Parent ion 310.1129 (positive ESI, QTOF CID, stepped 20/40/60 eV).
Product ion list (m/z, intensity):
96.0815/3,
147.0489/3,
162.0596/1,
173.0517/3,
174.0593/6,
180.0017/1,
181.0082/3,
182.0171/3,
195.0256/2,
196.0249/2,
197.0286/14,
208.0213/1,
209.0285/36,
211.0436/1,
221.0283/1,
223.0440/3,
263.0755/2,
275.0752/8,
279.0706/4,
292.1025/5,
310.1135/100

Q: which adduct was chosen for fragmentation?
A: [M+H]+
Q: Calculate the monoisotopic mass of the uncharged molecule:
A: 309.1044
Q: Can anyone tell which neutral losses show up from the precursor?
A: H2O (water) to 292.1025
Q: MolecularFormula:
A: C15H17ClFN3O
Q: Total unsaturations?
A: 8
Q: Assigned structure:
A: NCC1(O)CCN(c2ccnc3cc(F)c(Cl)cc23)CC1
